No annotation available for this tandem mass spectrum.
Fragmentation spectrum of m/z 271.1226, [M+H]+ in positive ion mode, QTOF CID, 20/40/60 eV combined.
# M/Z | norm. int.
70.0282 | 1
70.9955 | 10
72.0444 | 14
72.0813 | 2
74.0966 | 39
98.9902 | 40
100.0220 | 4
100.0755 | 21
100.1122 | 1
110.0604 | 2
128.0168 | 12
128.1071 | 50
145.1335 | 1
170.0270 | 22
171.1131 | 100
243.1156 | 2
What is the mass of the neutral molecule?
270.1150
Deduce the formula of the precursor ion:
C11H19N4O2S+
Give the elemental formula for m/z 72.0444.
C3H6NO+
Molecular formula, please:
C11H18N4O2S
Groups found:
amide
What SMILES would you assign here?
CCN(CC)C(=O)CCNC(=O)c1snnc1C
